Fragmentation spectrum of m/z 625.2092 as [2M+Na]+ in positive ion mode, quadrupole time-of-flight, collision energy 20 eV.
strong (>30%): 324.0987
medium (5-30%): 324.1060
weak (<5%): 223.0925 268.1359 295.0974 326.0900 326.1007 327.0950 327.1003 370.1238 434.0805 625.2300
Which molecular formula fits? C12H19N3O4S
